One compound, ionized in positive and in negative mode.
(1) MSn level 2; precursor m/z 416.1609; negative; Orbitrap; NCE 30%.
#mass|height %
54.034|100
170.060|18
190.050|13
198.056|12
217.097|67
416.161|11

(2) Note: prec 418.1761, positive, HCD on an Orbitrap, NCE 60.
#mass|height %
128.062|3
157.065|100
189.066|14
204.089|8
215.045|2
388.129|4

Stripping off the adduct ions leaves 417.1682 from 416.1609 as [M-H]-; 417.1688 from 418.1761 as [M+H]+.
FORMULA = C24H23N3O4
FRAGMENTS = from the [M+H]+ precursor, 388.129 C22H18N3O4+; 204.089 C11H12N2O2+; 157.065 C11H9O+; 128.062 C10H8+
SMILES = COc1ccc(OC)c(-c2cc(C(=O)NCc3ccc(-c4ccoc4)cc3)n(C)n2)c1
